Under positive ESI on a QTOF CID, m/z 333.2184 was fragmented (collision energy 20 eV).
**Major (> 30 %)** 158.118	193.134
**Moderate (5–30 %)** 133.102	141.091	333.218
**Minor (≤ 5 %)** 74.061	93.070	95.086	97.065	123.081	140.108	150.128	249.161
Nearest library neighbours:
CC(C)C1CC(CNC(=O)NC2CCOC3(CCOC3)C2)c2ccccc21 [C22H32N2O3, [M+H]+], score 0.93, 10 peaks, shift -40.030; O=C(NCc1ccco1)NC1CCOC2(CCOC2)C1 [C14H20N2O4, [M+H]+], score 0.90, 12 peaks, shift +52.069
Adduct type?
[M+H]+
exact_mass_neutral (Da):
332.2100
Chemical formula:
C19H28N2O3
Which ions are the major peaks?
193.134 C11H17N2O+, 158.118 C8H16NO2+, 150.128 C10H16N+, 141.091 C8H13O2+, 133.102 C10H13+, 74.061 C3H8NO+
SMILES:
Cc1cccc(C)c1CCNC(=O)NC1CCOC2(CCOC2)C1
